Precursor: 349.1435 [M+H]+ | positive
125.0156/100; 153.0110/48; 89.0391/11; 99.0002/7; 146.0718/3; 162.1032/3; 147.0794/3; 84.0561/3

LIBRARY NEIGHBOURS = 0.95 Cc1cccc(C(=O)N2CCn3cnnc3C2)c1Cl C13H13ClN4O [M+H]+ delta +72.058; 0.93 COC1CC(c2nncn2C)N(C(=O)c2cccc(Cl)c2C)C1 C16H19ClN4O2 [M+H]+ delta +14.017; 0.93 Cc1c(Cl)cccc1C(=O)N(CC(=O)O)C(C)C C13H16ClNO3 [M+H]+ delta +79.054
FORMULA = C17H21ClN4O2
GROUPS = amide; alcohol; benzene ring; aryl chloride
SMILES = Cc1cc(Cl)ccc1C(=O)NCC1CC(c2nncn2C)CC1O
INSTRUMENT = Bruker timsTOF Pro 2
COLLISION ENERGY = 60 eV
CCS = 184.6
